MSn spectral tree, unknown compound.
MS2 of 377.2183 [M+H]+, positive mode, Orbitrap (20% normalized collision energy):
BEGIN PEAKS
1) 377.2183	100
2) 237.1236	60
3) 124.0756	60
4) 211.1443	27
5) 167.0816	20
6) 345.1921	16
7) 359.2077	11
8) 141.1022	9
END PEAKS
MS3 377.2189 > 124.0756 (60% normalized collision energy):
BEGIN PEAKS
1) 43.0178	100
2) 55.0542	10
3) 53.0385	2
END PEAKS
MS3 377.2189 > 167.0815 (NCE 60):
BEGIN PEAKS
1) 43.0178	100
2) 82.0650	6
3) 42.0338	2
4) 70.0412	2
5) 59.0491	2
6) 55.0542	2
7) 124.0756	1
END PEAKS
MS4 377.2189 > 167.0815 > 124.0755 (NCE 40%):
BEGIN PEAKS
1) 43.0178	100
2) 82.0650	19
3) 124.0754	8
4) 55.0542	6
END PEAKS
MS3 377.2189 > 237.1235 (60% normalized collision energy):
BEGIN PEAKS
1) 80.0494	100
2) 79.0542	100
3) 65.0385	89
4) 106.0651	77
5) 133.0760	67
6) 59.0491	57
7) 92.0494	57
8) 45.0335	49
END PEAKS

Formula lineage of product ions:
C19H29N4O4+ -(C12H19N3O3)-> C7H10NO+
C19H29N4O4+ -(C11H18N2O2)-> C8H11N2O2+ -(CHNO)-> C7H10NO+
C19H29N4O4+ -(C7H12N2O)-> C12H17N2O3+
FORMULA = C19H28N4O4
SMILES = COCCn1nc2c(c1C(=O)NCCc1nc(C)oc1C)CC(C)OC2C
